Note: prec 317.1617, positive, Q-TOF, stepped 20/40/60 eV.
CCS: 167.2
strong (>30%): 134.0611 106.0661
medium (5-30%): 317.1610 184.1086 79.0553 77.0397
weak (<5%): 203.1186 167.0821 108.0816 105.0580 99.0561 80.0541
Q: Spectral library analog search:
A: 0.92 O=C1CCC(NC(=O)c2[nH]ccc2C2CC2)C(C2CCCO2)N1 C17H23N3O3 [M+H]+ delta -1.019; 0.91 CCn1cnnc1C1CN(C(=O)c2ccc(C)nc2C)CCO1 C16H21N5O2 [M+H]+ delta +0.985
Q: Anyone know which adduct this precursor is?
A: [M+H]+
Q: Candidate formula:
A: C16H20N4O3
Q: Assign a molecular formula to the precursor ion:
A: C16H21N4O3+
Q: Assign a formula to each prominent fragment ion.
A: 184.1086 C8H14N3O2+, 134.0611 C8H8NO+, 106.0661 C7H8N+, 99.0561 C4H7N2O+, 77.0397 C6H5+
Q: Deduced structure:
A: Cn1cc(OC2COCC2NC(=O)c2[nH]ccc2C2CC2)cn1
